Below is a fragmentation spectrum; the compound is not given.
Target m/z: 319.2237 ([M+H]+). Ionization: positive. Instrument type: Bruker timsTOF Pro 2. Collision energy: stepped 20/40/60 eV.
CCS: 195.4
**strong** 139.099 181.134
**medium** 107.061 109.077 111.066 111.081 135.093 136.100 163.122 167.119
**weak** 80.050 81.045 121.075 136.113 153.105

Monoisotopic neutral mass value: 318.2168
Formula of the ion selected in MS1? C16H27N6O+
Which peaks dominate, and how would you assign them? 181.134 C10H17N2O+; 139.099 C6H11N4+; 111.081 C7H11O+; 111.066 C4H7N4+; 107.061 C6H7N2+
Fragment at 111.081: C7H11O+
What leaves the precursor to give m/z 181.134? C6H10N4
Molecular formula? C16H26N6O
How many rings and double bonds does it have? 7
Substructures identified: secondary amine; pyrazole
Identify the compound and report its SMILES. CCn1cc(C2OCCCC2CNCc2cnnn2CC)cn1
Molecule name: [(1-ethyl-1H-1,2,3-triazol-5-yl)methyl]({[(2R,3S)-2-(1-ethyl-1H-pyrazol-4-yl)oxan-3-yl]methyl})amine
